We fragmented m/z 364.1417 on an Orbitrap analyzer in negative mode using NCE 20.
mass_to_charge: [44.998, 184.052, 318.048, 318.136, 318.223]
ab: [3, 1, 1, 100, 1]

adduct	[M+HCOO]-
candidate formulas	C10H19ClFN9 (-0.3 ppm), C18H17N5O (+0.6 ppm), C10H18F5N5O (+1.1 ppm), C10H21N7O3S (+2.6 ppm), C16H22N3O2P (-4.6 ppm); 18 CHNOPSFCl formulas within 5 ppm
formula	C18H17N5O
smiles	O=C(Nc1cccc(-c2ccn[nH]2)c1)c1ncnc2c1CCCC2
